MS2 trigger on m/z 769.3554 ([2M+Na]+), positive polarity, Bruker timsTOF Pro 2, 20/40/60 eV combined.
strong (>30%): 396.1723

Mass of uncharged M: 373.1824. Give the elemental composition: C20H27N3O2S. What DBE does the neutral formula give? 9.
